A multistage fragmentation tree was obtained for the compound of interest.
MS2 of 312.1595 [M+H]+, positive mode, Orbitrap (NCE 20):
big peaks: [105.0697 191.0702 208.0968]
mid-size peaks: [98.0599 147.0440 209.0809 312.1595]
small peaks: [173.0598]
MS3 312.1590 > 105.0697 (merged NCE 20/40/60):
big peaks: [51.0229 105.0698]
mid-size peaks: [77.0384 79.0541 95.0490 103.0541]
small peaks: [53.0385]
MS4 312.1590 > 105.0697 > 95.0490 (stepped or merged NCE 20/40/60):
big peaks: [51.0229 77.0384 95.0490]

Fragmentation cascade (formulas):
C19H22NO3+ -(C11H13NO3)-> C8H9+
formula: C19H21NO3
smiles: CC(NC(=O)CCC1COc2ccccc2O1)c1ccccc1
